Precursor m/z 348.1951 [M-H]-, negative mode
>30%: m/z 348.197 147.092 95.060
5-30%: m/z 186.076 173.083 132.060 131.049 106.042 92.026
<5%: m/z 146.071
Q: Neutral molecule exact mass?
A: 349.2015
Q: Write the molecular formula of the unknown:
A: C19H23N7
Q: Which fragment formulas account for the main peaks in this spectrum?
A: 173.083 C9H9N4-, 147.092 C9H11N2-, 95.060 C5H7N2-
Q: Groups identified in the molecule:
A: pyridine; pyrrolidine; pyrazole
Q: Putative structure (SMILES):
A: c1cnc(N2CCCC2)cc1CNc1cncc(-n2nc(C)cc2C)n1
Q: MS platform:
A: Bruker timsTOF Pro 2
Q: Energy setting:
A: 40 eV
Q: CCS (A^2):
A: 193.9
